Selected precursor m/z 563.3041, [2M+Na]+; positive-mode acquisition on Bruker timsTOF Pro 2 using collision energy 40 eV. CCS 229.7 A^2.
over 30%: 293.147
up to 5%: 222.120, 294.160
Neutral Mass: 270.1580
Formula: C13H22N2O4
Fragments: 293.147 C13H22N2NaO4+
